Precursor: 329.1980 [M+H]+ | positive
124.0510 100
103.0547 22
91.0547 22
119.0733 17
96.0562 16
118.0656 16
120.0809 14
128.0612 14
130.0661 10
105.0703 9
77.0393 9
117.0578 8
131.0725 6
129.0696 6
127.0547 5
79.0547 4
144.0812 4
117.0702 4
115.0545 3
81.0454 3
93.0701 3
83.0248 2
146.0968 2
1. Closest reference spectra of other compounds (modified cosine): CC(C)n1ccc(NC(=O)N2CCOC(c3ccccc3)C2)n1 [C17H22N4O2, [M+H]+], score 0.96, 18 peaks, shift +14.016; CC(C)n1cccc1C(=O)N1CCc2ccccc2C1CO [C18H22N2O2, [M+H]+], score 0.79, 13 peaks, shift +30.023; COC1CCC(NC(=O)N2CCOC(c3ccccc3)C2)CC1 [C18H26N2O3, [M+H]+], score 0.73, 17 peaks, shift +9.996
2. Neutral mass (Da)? 328.1899
3. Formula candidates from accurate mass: C15H25FN4O3 (-1.1 ppm), C18H24N4O2 (+2.4 ppm), C17H28O6 (+6.5 ppm), C15H30F2O3S (+7.2 ppm); 30 CHNOPSFCl formulas within 10 ppm
4. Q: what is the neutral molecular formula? C18H24N4O2
5. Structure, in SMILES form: Cc1cc(NC(=O)N2CCOC(c3ccccc3)C2)nn1C(C)C
6. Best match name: N-[5-methyl-1-(propan-2-yl)-1H-pyrazol-3-yl]-2-phenylmorpholine-4-carboxamide
7. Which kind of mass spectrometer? Bruker timsTOF Pro 2
8. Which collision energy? 60 eV
9. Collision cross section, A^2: 187.2
